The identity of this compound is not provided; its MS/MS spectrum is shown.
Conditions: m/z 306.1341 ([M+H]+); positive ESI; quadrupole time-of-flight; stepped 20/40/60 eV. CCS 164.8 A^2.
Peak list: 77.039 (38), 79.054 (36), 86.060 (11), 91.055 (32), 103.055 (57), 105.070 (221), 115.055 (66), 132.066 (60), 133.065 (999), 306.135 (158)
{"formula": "C16H19NO5", "groups": "carboxylic acid, amide, benzene ring, morpholine", "smiles": "O=C(O)C1CN(C(=O)CC2OCCc3ccccc32)CCO1"}
